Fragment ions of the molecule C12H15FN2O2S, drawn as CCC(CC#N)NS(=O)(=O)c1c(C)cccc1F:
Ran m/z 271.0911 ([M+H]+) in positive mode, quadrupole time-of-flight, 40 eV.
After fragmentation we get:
[83.030, 378] / [89.038, 53] / [109.045, 1000] / [137.052, 165] / [173.007, 84]
